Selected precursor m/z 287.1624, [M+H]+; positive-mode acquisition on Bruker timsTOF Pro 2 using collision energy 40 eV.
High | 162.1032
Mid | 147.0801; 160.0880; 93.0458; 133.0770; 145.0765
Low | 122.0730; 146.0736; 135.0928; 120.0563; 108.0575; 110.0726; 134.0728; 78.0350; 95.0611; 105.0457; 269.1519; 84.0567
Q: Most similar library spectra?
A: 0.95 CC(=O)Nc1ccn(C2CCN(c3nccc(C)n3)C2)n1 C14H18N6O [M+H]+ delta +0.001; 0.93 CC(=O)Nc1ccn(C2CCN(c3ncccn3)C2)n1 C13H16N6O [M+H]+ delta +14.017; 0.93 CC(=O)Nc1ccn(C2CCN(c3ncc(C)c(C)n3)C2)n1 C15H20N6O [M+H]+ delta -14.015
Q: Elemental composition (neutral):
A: C14H18N6O
Q: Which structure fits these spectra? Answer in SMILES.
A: CC(=O)Nc1ccn(C2CCN(c3ncc(C)cn3)C2)n1
Q: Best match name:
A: N-{1-[1-(5-methylpyrimidin-2-yl)pyrrolidin-3-yl]-1H-pyrazol-3-yl}acetamide
